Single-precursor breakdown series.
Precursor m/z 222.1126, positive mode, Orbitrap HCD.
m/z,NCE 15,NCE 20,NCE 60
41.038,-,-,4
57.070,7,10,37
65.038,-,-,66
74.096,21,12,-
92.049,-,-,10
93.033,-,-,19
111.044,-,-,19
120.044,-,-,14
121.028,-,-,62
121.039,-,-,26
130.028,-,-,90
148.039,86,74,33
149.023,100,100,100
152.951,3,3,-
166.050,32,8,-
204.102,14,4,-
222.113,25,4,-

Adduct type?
[M+H]+
Label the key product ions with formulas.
204.102 C12H14NO2+, 166.050 C8H8NO3+, 149.023 C8H5O3+, 148.039 C8H6NO2+, 130.028 C8H4NO+, 121.028 C7H5O2+, 120.044 C7H6NO+, 93.033 C6H5O+
Anyone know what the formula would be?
C12H15NO3
Structure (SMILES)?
CC(C)(C)NC(=O)c1ccccc1C(=O)O
